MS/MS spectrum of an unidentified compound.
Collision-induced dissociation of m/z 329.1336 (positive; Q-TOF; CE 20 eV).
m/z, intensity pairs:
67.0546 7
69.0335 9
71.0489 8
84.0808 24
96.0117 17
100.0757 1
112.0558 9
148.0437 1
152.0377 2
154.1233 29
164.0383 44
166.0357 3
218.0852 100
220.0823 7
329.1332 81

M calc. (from [M+H]+): 329.1336 - 1.0073 = 328.1263 Da
59 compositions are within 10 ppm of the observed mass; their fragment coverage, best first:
C15H19ClF2N4 -0.9 ppm, 100%
C13H15F3N6O +1.2 ppm, 100%
C15H21FN2O3S +1.9 ppm, 100%
C16H14F2N6 +4.6 ppm, 100%
The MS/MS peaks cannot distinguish C15H21FN2O3S from C16H14F2N6. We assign C15H21FN2O3S (+1.9 ppm error, RDBE 6).
Which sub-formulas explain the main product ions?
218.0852 C9H16NO3S+, loss of C6H6FN
164.0383 C5H10NO3S+, loss of C10H12FN
112.0558 C6H7FN+, loss of C9H15NO3S
96.0117 CH6NO2S+, loss of C14H16FNO
84.0808 C5H10N+, loss of C10H12FNO3S; tetrahydropyridinium (piperidine type)
71.0489 C4H7O+, loss of C11H15FN2O2S
69.0335 C4H5O+, loss of C11H17FN2O2S
67.0546 C5H7+, loss of C10H15FN2O3S
Substructures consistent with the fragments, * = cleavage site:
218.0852 *C1CCN(S(=O)(=O)C2CCOC2)CC1
112.0558 *Nc1ccccc1F
84.0808 *C1CCN(*)CC1
71.0489 *C1CCOC1
ID: O=S(=O)(C1CCOC1)N1CCC(Nc2ccccc2F)CC1  FORMULA: C15H21FN2O3S
